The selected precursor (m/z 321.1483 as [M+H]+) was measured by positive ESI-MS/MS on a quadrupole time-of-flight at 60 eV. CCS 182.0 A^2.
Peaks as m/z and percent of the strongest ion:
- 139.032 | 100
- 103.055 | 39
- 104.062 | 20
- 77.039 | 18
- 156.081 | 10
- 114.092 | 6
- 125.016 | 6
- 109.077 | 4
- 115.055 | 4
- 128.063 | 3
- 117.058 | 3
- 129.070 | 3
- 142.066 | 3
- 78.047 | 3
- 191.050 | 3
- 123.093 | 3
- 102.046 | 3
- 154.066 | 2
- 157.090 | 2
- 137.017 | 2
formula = C16H21ClN4O
smiles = Cc1cc(Cl)ccc1Cn1cc(CN2CCCC2CO)nn1
